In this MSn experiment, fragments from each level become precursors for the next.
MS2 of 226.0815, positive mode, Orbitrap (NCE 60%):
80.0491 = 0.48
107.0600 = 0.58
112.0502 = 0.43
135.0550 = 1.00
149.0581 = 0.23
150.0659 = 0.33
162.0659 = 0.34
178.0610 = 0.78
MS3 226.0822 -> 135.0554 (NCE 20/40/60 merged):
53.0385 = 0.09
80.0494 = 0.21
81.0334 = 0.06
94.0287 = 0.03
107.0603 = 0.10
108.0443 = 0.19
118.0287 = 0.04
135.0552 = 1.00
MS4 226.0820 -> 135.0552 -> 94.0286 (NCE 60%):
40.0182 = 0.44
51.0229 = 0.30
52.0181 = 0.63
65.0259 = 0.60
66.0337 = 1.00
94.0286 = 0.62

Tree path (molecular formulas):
C9H12N3O4+ -(C2H5NO3)-> C7H7N2O+ -(C2H3N)-> C5H4NO+
Precursor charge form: [M+H]+
Determine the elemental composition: C9H11N3O4
Which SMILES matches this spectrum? N=c1ccn2c(n1)OC1C(O)C(CO)OC12
